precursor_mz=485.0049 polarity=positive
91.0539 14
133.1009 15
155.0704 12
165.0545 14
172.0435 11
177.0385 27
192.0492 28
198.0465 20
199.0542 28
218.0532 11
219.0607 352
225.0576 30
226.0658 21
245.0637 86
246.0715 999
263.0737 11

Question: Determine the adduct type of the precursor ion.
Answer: [M+H]+
Question: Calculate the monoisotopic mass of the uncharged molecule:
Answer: 483.9975
Question: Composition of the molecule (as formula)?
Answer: C19H12Cl2F2N4O3S
Question: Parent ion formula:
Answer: C19H13Cl2F2N4O3S+
Question: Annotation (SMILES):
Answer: Nc1ncc(C#Cc2c(F)ccc(NS(=O)(=O)c3cc(Cl)cc(CO)c3Cl)c2F)cn1
Question: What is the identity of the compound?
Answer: GCN2-IN-6
Question: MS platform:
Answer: Orbitrap ID-X
Question: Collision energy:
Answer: NCE 60%
